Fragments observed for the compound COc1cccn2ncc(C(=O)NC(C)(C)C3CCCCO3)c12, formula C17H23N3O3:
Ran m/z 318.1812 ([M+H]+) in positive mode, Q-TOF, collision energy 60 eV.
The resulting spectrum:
{160.0272, 100}
{132.0323, 40}
{175.0507, 37}
{104.0375, 23}
{77.0267, 7}
{92.0501, 4}
{120.0449, 4}
